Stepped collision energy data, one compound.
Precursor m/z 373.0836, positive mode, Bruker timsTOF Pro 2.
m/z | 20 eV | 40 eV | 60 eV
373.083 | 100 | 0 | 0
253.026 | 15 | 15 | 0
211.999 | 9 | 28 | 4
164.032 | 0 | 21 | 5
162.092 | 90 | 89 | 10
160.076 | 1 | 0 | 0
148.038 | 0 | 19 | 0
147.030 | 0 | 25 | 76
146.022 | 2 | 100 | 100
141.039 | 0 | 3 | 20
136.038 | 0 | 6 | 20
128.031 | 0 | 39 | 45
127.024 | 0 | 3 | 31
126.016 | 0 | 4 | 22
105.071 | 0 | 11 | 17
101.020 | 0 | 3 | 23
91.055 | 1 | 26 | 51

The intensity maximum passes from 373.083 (C16H16F3N2O3S+) at low energy to 146.022 (C6H3F3N+) at high energy.
What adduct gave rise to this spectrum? [M+H]+
Which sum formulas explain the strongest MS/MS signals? 253.026 C8H8F3N2O2S+; 211.999 C6H5F3NO2S+; 162.092 C10H12NO+; 148.038 C6H5F3N+; 146.022 C6H3F3N+; 128.031 C6H4F2N+
Which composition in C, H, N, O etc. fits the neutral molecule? C16H15F3N2O3S
Assigned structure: O=S(=O)(c1ccc(C(F)(F)F)nc1)N1CCOCC1c1ccccc1
